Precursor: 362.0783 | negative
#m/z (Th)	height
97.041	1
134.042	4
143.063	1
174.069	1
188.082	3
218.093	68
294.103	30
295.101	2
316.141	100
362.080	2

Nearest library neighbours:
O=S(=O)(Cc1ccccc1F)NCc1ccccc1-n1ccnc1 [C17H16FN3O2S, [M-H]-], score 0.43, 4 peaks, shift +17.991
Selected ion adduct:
[M-H]-
Exact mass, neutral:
363.0853
Which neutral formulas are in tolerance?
C9H17ClF3N7OS (0.0 ppm), C17H15F2N3O2S (+0.7 ppm), C14H19FNO7P (-7.5 ppm); 116 CHNOPSFCl formulas within 10 ppm
Neutral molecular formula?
C17H15F2N3O2S
Anyone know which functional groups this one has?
sulfonamide; benzene ring; imidazole; aryl fluoride
What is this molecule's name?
1-(2,4-difluorophenyl)-N-{[2-(1H-imidazol-1-yl)phenyl]methyl}methanesulfonamide
Tentative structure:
c1ccc(-n2ccnc2)c(CNS(=O)(=O)Cc2ccc(F)cc2F)c1
Which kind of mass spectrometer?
Bruker timsTOF Pro 2
Energy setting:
20 eV
Collision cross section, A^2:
185.1
